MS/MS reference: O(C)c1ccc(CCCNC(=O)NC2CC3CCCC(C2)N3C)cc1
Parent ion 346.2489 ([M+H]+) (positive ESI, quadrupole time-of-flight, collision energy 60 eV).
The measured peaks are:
Tall (30-100%): [70.066 / 79.055 / 81.070 / 138.128 / 181.134]
Medium (5-30%): [82.065 / 96.081 / 121.065]
